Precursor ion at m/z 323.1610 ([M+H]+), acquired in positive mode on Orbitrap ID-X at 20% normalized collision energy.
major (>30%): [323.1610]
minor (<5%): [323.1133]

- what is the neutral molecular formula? C17H18N6O
